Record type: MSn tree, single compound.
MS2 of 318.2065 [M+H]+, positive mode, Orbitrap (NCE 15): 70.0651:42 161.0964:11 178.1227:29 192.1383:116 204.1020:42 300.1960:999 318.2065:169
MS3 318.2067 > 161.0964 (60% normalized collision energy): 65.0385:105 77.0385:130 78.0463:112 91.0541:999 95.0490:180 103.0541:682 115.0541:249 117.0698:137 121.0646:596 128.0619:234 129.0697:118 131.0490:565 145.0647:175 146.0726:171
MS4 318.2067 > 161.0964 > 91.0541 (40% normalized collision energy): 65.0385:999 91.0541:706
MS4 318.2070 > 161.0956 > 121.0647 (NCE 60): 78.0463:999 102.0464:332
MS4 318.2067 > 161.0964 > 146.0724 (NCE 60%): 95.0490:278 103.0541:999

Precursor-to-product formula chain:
C19H28NO3+ -(C8H15NO2)-> C11H13O+ -(C4H6O)-> C7H7+
C19H28NO3+ -(C8H15NO2)-> C11H13O+ -(C3H4)-> C8H9O+
C19H28NO3+ -(C8H15NO2)-> C11H13O+ -(CH3)-> C10H10O+
Give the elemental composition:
C19H27NO3
Give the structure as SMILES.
COc1ccccc1C1CCCN1C(=O)CC1(O)CCCCC1
